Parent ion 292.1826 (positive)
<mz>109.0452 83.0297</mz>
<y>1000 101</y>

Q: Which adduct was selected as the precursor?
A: [M+H]+
Q: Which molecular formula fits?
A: C16H22FN3O
Q: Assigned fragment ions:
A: 109.0452 C7H6F+
Q: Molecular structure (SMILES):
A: NC1CCN(C(=O)C2CCCN2Cc2ccc(F)cc2)C1
Q: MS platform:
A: Bruker timsTOF Pro 2
Q: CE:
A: 60 eV
Q: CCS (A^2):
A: 164.4
